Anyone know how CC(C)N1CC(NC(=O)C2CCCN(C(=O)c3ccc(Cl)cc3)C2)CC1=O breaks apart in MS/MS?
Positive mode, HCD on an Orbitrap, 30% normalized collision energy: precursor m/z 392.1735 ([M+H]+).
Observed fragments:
84.0441:70[C4H6NO+] 126.0910:999[C7H12NO+] 138.9942:788[C7H4ClO+] 222.0680:141[C12H13ClNO+] 236.1757:148[C13H22N3O+] 250.0629:749[C13H13ClNO2+] 267.0895:126[C13H16ClN2O2+] 392.1733:39[C20H27ClN3O3+]
